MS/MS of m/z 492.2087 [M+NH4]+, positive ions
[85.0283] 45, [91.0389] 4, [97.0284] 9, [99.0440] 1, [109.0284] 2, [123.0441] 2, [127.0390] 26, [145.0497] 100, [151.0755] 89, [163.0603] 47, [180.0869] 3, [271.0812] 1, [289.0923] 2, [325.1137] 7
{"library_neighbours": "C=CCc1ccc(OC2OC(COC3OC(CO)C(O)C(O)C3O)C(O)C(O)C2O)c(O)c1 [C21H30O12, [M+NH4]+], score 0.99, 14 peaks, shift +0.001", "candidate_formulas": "C16H24F6N8S (0.0 ppm), C16H27FN10O2S2 (+1.0 ppm), C21H30O12 (+2.4 ppm), C15H28F6N4O4S (+2.8 ppm); 146 CHNOPSFCl formulas within 5 ppm", "formula": "C21H30O12", "precursor_ion": "C21H34NO12+", "np_class": "Shikimates and Phenylpropanoids; Phenylpropanoids (C6-C3); Cinnamic acids and derivatives", "smiles": "C=CCc1ccc(OC2OC(CO)C(O)C(O)C2O)c(OC2OC(CO)C(O)C(O)C2O)c1", "name": "3,4-Dihydroxyallylbenzene 3,4-di-O-glucoside", "reported_from": "Piper retrofractum, Alpinia officinarum", "instrument": "Orbitrap ID-X", "collision_energy": "NCE 20"}
